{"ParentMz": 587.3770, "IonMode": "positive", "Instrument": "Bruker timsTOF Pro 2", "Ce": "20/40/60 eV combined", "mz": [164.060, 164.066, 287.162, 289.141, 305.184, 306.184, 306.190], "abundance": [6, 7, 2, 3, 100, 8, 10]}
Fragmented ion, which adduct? [2M+Na]+. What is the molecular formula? C15H26N2O3. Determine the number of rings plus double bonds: 4. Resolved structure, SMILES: O=C1CCCN1CC(O)CN1CCOCC12CCCC2.
